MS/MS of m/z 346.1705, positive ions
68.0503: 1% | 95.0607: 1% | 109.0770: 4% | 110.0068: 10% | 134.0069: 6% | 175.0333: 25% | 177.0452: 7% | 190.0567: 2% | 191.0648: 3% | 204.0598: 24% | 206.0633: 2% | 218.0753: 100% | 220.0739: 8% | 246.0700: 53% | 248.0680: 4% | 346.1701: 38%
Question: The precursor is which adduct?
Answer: [M+H]+
Question: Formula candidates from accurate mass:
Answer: C17H23N5OS (+2.6 ppm), C13H28FNO6S (+3.1 ppm), C14H29F2NO2S2 (+7.1 ppm), C10H24FN5O7 (-8.0 ppm), C12H28ClN3O6 (-10.0 ppm); 46 CHNOPSFCl formulas within 10 ppm
Question: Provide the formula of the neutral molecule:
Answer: C17H23N5OS
Question: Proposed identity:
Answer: 2-{methyl[6-methyl-2-(thiophen-2-yl)pyrimidin-4-yl]amino}-1-(4-methylpiperazin-1-yl)ethan-1-one
Question: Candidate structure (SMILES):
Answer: C(C(=O)N1CCN(C)CC1)N(C)c1cc(C)nc(-c2cccs2)n1
Question: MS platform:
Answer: Bruker timsTOF Pro 2
Question: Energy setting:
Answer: 20/40/60 eV combined
Question: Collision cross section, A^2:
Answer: 184.5
